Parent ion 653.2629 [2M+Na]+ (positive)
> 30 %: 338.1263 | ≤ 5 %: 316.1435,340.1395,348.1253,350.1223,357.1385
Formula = C17H18FN3O2
Instrument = Bruker timsTOF Pro 2
Collision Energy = 40 eV
Ccs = 266.5
